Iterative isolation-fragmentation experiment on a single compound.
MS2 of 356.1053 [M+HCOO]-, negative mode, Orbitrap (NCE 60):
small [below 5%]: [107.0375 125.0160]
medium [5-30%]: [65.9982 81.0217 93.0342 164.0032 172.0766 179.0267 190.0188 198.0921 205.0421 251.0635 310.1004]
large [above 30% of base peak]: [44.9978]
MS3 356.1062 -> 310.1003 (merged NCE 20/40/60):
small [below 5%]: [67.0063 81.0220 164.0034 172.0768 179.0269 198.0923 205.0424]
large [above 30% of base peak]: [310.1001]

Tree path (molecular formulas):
C20H19ClNO3- -(CH2O2)-> C19H17ClNO-
FORMULA	C19H18ClNO
SMILES	O=C1C=C(NCc2ccccc2)CC(c2ccc(Cl)cc2)C1
